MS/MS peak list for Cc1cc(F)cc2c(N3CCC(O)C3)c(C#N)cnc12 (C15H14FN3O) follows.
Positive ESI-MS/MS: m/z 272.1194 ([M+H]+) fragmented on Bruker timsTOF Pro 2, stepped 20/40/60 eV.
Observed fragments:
STRONG: m/z 214.0782	272.1199
MEDIUM: m/z 161.0618	187.0661	199.0549	202.0780	216.0929	244.0884
CCS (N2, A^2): 162.0
